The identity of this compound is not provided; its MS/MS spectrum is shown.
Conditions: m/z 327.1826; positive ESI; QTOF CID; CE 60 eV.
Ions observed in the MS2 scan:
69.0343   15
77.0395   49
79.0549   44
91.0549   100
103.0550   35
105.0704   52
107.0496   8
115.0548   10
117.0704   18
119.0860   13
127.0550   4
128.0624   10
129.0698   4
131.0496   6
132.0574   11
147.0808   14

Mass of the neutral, [M+H]+ basis: 327.1826 - 1.0073 = 326.1753 Da
Entry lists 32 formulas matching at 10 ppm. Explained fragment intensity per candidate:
C15H23FN4O3 -0.3 ppm, 99%
C16H27N2O3P -1.9 ppm, 99%
C18H22N4O2 +3.2 ppm, 100%
C11H19FN10O +7.9 ppm, 100%
Tied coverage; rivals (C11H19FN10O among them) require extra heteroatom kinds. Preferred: C18H22N4O2, +3.2 ppm, RDBE 10.
Reading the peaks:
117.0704 C9H9+, loss of C9H14N4O2
105.0704 C8H9+, loss of C10H14N4O2
103.0550 C8H7+, loss of C10H16N4O2
91.0549 C7H7+, loss of C11H16N4O2
79.0549 C6H7+, loss of C12H16N4O2
77.0395 C6H5+, loss of C12H18N4O2
69.0343 C4H5O+, loss of C14H18N4O
Compound: O=C(c1cc(C2CC2)oc1C1CC1)N1CCCC(n2cncn2)C1; Formula: C18H22N4O2
